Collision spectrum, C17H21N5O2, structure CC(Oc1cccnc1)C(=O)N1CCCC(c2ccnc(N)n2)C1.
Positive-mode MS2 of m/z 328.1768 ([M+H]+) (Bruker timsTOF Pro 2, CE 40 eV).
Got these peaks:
strong (>30%): 96.0450 [C5H6NO+] 122.0721 [C6H8N3+] 162.1029 [C9H12N3+] 177.1140 [C9H13N4+] 205.1452 [C11H17N4+]
medium (5-30%): 136.0870 [C7H10N3+] 147.0798 148.0875 [C8H10N3+] 150.1034 [C8H12N3+] 179.1291 [C9H15N4+] 233.1405 [C12H17N4O+]
CCS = 168.9
